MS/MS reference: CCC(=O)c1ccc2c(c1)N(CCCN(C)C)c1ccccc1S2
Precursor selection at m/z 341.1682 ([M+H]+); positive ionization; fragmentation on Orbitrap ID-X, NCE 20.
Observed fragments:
DOMINANT (over 30%) | 86.0960 / 341.1682
INTERMEDIATE (5 to 30%) | 58.0648
MINOR (up to 5%) | 268.0790
